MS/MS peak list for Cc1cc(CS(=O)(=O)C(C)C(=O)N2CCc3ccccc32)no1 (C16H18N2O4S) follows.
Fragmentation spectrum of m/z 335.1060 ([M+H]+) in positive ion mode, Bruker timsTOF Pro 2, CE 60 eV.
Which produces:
30-100% at m/z 118.066, 119.073.
5-30% at m/z 174.092, 91.055, 120.081, 146.097, 146.060, 96.045, 132.081, 117.058, 130.066.
0-5% at m/z 131.074, 103.055, 77.039, 97.053.
